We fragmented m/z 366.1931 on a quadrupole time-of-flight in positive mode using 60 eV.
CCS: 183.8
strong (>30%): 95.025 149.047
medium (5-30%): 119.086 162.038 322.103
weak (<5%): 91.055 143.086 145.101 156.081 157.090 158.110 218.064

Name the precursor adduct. [M+H]+. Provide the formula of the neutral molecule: C20H23N5O2. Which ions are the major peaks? 156.081 C11H10N+; 149.047 C6H5N4O+; 145.101 C11H13+; 143.086 C11H11+; 119.086 C9H11+. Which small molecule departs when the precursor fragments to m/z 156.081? C9H14N4O2. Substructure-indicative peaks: 91.055 = benzyl/tropylium. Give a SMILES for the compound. c1cc(C)c(C)c(C2CCCCN2C(=O)Cn2ncn3nccc3c2=O)c1.
